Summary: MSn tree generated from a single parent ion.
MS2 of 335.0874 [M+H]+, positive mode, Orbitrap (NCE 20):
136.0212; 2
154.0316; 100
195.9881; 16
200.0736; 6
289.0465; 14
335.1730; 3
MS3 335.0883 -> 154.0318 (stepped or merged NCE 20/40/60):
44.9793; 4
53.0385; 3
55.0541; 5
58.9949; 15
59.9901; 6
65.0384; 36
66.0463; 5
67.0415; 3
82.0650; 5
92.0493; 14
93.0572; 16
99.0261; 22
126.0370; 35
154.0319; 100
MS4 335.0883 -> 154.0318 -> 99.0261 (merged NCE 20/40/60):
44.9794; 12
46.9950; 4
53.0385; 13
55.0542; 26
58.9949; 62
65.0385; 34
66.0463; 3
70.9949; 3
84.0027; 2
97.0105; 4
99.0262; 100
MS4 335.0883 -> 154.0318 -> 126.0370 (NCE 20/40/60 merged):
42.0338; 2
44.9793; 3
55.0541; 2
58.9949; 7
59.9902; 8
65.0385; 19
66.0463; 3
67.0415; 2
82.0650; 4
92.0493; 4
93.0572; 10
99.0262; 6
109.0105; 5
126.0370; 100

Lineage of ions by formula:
C16H19N2O2S2+ -(C9H11NOS)-> C7H8NOS+ -(C2HNO)-> C5H7S+
C16H19N2O2S2+ -(C9H11NOS)-> C7H8NOS+ -(CO)-> C6H8NS+
Assigned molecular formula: C16H18N2O2S2. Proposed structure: CCOC(=O)c1c(NC(=S)Nc2ccccc2)sc(C)c1C.
